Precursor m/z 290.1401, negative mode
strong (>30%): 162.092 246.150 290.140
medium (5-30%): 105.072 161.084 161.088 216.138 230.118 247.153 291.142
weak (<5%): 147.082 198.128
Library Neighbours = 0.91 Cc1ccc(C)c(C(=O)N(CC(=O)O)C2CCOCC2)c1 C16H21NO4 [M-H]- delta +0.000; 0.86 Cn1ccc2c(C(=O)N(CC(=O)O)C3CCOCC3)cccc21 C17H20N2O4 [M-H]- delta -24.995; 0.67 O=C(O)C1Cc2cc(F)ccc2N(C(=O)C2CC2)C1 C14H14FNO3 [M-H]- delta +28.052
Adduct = [M-H]-
Formula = C16H21NO4
Fragments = 246.150 C15H20NO2-, 162.092 C10H12NO-, 105.072 C8H9-
Neutral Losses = CO2 (carbon dioxide) to 246.150
Groups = carboxylic acid, amide, benzene ring
Smiles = Cc1cccc(C(=O)N(CC(=O)O)C2CCOCC2)c1C
Name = 2-[1-(2,3-dimethylphenyl)-N-(oxan-4-yl)formamido]acetic acid
Instrument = Bruker timsTOF Pro 2
Collision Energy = 20 eV
Ccs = 173.9
